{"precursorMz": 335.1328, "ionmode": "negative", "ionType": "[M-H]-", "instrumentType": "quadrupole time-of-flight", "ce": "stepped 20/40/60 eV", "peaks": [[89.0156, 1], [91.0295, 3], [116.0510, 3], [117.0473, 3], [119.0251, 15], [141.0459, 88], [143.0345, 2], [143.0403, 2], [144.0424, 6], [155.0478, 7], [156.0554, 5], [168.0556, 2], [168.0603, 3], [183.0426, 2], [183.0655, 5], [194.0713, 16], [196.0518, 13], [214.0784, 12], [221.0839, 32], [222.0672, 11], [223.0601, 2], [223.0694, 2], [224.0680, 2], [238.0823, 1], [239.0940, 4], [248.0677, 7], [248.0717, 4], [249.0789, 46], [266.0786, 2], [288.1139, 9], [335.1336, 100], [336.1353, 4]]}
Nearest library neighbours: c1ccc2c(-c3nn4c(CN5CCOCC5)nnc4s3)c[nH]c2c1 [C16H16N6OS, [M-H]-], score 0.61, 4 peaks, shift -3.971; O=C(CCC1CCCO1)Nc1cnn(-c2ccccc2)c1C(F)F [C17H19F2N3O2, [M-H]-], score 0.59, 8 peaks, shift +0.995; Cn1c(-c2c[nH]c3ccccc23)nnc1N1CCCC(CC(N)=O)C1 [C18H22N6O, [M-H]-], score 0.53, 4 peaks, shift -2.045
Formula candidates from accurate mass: C16H18F2N4O2 (+0.9 ppm), C13H22ClF5N2 (+2.7 ppm), C22H16N4 (+7.7 ppm); 58 CHNOPSFCl formulas within 10 ppm
Assigned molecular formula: C16H18F2N4O2
Exercise: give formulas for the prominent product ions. 221.0839 C10H10FN4O-, 196.0518 C11H6N3O-, 141.0459 C9H5N2-
Annotation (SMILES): CCOC1CN(C(=O)Nc2cnn(-c3ccccc3)c2C(F)F)C1
So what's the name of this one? N-[5-(difluoromethyl)-1-phenyl-1H-pyrazol-4-yl]-3-ethoxyazetidine-1-carboxamide
